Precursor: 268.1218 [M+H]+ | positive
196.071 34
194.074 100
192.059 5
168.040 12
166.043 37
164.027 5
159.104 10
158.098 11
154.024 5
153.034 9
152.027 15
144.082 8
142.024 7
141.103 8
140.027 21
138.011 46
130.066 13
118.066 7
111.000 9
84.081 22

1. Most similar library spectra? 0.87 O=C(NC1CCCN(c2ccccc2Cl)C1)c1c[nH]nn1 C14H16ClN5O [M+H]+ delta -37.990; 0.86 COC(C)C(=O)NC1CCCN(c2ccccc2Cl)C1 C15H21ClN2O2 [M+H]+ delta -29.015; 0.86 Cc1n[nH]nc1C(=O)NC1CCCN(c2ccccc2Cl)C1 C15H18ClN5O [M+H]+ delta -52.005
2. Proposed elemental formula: C13H18ClN3O
3. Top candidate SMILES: CNC(=O)NC1CCCN(c2ccccc2Cl)C1
4. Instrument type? Bruker timsTOF Pro 2
5. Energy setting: 40 eV
6. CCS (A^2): 155.4
